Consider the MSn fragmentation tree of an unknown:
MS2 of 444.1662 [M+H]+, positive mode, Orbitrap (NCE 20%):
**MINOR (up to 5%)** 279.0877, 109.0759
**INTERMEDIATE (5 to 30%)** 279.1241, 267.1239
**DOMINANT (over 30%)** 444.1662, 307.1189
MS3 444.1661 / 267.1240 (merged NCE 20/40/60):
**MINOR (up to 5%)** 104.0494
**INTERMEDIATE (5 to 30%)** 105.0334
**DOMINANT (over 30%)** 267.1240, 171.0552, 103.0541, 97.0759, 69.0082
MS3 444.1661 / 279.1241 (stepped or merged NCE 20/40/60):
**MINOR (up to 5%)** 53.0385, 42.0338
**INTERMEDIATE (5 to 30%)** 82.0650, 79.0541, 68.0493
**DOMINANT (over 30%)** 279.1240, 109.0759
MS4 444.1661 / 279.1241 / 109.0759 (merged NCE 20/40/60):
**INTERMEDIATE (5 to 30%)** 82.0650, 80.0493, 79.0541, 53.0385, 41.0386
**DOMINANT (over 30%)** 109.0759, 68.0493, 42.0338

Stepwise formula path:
C24H22N5O4+, minus C9H7NO3 gives C15H15N4O+
C24H22N5O4+, minus C8H7NO3 gives C16H15N4O+
FORMULA: C24H21N5O4
SMILES: Cc1cc(C)n(-c2nc(-c3ccccc3)cc(=O)n2CC(=O)Nc2ccc3c(c2)OCO3)n1
